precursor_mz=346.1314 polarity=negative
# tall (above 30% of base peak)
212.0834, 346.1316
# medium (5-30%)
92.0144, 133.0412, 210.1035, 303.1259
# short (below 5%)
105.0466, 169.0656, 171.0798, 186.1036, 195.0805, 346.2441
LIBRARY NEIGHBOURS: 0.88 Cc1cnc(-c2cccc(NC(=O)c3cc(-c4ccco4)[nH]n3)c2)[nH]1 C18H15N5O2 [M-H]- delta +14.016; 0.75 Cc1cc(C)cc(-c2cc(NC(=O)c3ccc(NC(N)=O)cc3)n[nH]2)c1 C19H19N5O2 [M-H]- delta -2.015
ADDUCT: [M-H]-
NEUTRAL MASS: 347.1382
FORMULA: C19H17N5O2
FRAGMENTS: 212.0834 C12H10N3O-; 210.1035 C13H12N3-; 133.0412 C7H5N2O-
SMILES: Cc1nc(-c2ccc(NC(=O)c3cc(-c4ccco4)[nH]n3)cc2)[nH]c1C
INSTRUMENT: Bruker timsTOF Pro 2
COLLISION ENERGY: 20/40/60 eV combined
CCS: 198.0
